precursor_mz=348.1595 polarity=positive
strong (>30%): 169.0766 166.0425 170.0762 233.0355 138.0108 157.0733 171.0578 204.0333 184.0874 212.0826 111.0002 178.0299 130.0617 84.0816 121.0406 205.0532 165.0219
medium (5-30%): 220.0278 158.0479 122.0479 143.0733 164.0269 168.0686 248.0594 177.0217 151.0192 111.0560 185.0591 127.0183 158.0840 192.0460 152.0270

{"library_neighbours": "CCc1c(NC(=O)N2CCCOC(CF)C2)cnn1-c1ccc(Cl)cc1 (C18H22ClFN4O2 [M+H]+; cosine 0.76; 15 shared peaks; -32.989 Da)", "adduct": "[M+H]+", "formula": "C17H22ClN5O", "precursor_ion": "C17H23ClN5O+", "smiles": "CCc1c(NC(=O)N2CC(N(C)C)C2)cnn1-c1ccccc1Cl", "instrument": "Bruker timsTOF Pro 2", "collision_energy": "60 eV", "ccs": "188.5"}
